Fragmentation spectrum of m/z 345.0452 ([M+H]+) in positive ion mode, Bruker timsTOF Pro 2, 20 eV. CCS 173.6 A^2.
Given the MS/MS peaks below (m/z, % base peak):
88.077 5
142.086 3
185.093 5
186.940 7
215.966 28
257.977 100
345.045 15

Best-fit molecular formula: C13H17BrN2O4
Present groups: amide; morpholine; furan; aryl bromide
Report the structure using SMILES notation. Cc1cc(Br)oc1C(=O)NCCC(=O)N1CCOCC1
